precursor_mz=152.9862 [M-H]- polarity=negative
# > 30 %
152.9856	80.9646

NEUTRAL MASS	153.9936
FORMULA	C3H6O5S
FRAGMENTS	80.9646 HO3S-
CLASS	Organic acids and derivatives > Organic sulfonic acids and derivatives
SMILES	O=S(=O)(O)CCC(=O)O
NAME	3-Sulfopropanoic acid
INSTRUMENT	Orbitrap ID-X
COLLISION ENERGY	20% (normalized)
